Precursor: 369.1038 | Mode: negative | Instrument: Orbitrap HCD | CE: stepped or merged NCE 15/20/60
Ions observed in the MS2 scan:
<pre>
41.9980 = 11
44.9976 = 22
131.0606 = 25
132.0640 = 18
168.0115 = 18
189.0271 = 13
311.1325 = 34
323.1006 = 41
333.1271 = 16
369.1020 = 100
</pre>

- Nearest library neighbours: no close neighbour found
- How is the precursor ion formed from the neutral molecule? [M+Cl]-
- What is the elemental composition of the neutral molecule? C17H22N2O3S
- Annotated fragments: 333.1271 C17H21N2O3S-, 168.0115 C7H6NO2S-, 131.0606 C8H7N2-, 41.9980 CNO-
- Hallmark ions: 41.9980 = cyanate
- Predicted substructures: alcohol; urea; benzene ring; thiophene
- Give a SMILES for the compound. CCCCOc1ccc(NC(=O)NCC(O)c2cccs2)cc1
